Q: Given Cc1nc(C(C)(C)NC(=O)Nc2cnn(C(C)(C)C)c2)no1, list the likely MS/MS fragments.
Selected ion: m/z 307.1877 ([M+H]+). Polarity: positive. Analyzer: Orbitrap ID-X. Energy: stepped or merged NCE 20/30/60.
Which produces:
58.065 58
83.060 15
84.055 44
110.035 40
125.071 37
140.118 13
142.097 100
251.125 32
